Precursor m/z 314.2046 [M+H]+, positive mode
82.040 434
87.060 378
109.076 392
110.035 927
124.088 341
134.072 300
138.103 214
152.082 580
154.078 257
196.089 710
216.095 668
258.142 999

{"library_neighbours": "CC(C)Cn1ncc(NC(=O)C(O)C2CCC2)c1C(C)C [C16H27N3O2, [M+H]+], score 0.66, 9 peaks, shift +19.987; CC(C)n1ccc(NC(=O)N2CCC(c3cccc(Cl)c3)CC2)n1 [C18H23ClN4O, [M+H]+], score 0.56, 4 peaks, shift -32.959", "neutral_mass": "313.1966", "candidate_formulas": "C11H23N9O2 (-0.5 ppm), C16H25F2N3O (+2.4 ppm), C15H30ClF2NO (-3.4 ppm), C9H22F3N9 (+7.3 ppm), C13H29F2N3OS (-8.4 ppm); 15 CHNOPSFCl formulas within 10 ppm", "formula": "C16H25F2N3O", "smiles": "CC(C)Cn1ncc(NC(=O)CC2CC(F)(F)C2)c1C(C)C", "instrument": "Bruker timsTOF Pro 2", "collision_energy": "40 eV", "ccs": "181.1"}
